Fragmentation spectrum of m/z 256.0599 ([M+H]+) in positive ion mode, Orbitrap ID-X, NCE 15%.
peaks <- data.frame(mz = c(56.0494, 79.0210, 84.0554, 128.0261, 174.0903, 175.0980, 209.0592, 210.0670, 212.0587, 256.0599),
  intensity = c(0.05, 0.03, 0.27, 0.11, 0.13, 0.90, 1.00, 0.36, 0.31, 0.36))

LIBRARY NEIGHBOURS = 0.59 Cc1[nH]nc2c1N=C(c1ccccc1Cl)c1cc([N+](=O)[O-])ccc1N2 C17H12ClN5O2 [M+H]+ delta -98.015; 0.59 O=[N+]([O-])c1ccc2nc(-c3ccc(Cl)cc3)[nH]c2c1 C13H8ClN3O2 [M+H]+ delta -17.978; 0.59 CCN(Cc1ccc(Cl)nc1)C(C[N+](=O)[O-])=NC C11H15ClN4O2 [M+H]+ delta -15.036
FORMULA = C9H10ClN5O2
FRAGMENTS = 210.0670 C9H11ClN4+, 209.0592 C9H10ClN4+, 175.0980 C9H11N4+
RDBE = 7
CLASS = Organonitrogen compounds / Guanidines
SMILES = O=[N+]([O-])NC1=NCCN1Cc1ccc(Cl)nc1
NAME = Imidacloprid
